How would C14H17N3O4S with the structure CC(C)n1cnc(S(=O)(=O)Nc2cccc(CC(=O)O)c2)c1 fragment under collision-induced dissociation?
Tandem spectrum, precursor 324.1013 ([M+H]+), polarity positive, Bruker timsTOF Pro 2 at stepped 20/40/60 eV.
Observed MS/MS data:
106.0659 98 (C7H8N+); 111.0925 11 (C6H11N2+); 130.9920 23 (C3H3N2O2S+); 145.0767 11; 151.0636 100 (C8H9NO2+); 172.0876 15; 173.0386 24; 191.0486 29; 236.0490 13 (C10H10N3O2S+); 278.0957 42 (C13H16N3O2S+); 306.0906 24 (C14H16N3O3S+); 324.1017 96 (C14H18N3O4S+)
